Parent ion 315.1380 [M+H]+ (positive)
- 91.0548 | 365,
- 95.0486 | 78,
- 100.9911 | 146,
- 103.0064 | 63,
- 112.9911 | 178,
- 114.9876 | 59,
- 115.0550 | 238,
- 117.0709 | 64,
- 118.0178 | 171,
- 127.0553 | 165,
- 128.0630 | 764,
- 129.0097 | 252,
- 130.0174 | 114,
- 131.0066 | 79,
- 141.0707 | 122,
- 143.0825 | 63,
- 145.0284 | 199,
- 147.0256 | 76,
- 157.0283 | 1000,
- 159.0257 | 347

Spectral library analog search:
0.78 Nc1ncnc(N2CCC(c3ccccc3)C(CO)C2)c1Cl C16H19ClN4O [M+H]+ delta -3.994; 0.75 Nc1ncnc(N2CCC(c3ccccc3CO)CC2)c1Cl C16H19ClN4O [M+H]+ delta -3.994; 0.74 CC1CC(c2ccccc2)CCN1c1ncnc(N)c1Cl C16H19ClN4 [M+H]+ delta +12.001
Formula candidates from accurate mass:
C17H19ClN4 (+2.9 ppm), C12H25ClFN2O2P (-6.0 ppm), C14H22F4OS (-6.4 ppm), C12H21F3N2O2S (+10.0 ppm); 47 CHNOPSFCl formulas within 10 ppm
Which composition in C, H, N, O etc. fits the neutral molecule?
C17H19ClN4
What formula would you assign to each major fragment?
157.0283 C5H6ClN4+, 128.0630 C10H8+, 91.0548 C7H7+
Structure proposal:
Nc1ncnc(N2CC(c3ccccc3)C3(CCC3)C2)c1Cl
Which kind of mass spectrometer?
Bruker timsTOF Pro 2
CE:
60 eV
Collision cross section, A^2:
177.3
